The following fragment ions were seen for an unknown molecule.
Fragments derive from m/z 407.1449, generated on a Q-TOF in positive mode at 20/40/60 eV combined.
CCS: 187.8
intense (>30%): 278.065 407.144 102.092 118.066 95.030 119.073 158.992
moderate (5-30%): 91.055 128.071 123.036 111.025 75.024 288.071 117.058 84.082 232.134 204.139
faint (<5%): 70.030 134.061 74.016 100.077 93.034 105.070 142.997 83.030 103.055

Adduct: [M+H]+
Formula: C20H23FN2O4S
Name: 2-fluoro-N-[1-(2-methylmorpholin-4-yl)-1-oxo-3-phenylpropan-2-yl]benzene-1-sulfonamide
Smiles: CC1CN(C(=O)C(Cc2ccccc2)NS(=O)(=O)c2ccccc2F)CCO1
